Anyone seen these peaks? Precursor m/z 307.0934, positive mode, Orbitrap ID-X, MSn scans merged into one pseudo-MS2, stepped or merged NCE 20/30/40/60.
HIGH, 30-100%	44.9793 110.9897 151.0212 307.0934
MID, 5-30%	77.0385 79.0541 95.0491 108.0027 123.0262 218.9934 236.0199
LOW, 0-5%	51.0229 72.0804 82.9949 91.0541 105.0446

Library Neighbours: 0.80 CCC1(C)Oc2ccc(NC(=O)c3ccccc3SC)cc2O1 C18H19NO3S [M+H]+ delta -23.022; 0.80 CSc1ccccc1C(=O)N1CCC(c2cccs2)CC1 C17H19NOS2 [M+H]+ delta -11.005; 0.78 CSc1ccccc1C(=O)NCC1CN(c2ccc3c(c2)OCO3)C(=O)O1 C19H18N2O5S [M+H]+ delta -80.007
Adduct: [M+H]+
Formula: C15H18N2OS2
Fragments: 151.0212 C8H7OS+; 123.0262 C7H7S+; 108.0027 C6H4S+; 79.0541 C6H7+; 77.0385 C6H5+; 44.9793 CHS+
Diagnostic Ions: 77.0385 = phenyl
Smiles: c1cccc(SC)c1C(=O)Nc1nc(C(C)(C)C)cs1
